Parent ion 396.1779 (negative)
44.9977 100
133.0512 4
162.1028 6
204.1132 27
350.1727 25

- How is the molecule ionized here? [M+HCOO]-
- Determine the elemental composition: C18H21N7O
- Structural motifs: amide, pyridine, piperazine, imidazole
- Name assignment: 3-({IMIDAZO[1,2-A]PYRAZIN-3-YL}AMINO)-1-[4-(PYRIDIN-2-YL)PIPERAZIN-1-YL]PROPAN-1-ONE
- Putative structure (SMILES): O=C(CCNc1cnc2cnccn12)N1CCN(c2ccccn2)CC1
- Instrument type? Orbitrap ID-X
- CE: 20% (normalized)
